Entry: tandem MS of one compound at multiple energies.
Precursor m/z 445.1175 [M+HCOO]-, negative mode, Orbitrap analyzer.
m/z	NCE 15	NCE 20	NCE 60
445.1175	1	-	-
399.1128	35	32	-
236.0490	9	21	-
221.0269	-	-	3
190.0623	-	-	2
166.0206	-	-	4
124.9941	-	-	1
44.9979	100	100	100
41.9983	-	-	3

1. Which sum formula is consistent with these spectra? C19H20N4O4S
2. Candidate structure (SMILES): COc1cccc(CNC(=O)Cn2ncc3c(c2=O)N(C2CC2)C(=O)CS3)c1
